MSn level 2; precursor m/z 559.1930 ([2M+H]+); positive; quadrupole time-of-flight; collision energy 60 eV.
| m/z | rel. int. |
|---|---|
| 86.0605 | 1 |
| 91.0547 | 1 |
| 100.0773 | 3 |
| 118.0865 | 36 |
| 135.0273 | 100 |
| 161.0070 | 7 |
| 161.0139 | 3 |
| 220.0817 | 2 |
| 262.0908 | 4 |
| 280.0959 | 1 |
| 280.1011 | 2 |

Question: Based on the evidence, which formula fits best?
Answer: C14H17NO3S
Question: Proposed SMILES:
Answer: CCN(CCC(=O)O)C(=O)C1CSc2ccccc21
